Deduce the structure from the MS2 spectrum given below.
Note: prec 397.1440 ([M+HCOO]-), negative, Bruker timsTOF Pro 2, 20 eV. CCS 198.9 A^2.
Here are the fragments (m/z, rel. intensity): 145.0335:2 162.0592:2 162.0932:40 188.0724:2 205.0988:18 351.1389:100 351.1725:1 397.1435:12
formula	C17H24N2O4S
smiles	C(=O)(NC1CCC(C)S(=O)(=O)C1)NC1CCOc2c(C)cccc21
